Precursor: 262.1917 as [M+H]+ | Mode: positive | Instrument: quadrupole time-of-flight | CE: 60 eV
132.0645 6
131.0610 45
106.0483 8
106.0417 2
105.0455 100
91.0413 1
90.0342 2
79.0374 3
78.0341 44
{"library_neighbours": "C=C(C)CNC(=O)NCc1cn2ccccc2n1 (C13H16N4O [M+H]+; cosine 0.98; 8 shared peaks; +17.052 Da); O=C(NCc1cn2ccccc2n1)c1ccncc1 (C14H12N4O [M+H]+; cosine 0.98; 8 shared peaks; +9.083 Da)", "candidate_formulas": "C15H23N3O (+1.2 ppm), C12H24FN3O2 (-3.2 ppm), C13H28NO2P (-5.1 ppm); 5 CHNOPSFCl formulas within 10 ppm", "formula": "C15H23N3O", "precursor_ion": "C15H24N3O+", "rdbe": "6", "smiles": "CC(C)(C)CC(O)CNCc1cn2ccccc2n1", "name": "1-[({imidazo[1,2-a]pyridin-2-yl}methyl)amino]-4,4-dimethylpentan-2-ol"}
